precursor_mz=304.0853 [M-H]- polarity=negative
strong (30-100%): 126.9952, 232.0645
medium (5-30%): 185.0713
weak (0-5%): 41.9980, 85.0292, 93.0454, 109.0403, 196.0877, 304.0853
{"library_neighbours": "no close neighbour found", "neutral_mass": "305.0931", "formula": "C15H16ClN3O2", "groups": "amide; benzene ring; pyrimidine; aryl chloride", "smiles": "c1nc(C)cc(CNC(=O)C(C)Oc2cccc(Cl)c2)n1", "instrument": "Orbitrap ID-X", "collision_energy": "NCE 30"}
